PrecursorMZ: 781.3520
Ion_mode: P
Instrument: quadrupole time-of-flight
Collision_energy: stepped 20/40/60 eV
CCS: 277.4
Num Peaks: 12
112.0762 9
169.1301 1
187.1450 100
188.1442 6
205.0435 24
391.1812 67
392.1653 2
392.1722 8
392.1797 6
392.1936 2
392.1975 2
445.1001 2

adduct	[2M+H]+
neutral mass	390.1726
formula	C19H26N4O3S
fragments	205.0435 C10H9N2OS+, 187.1450 C9H19N2O2+, 112.0762 C6H10NO+
groups	amide; alcohol; urea; benzene ring; piperidine; thiazole
smiles	CCc1ccc2nc(NC(=O)N3CCC(C(=O)NCCCO)CC3)sc2c1
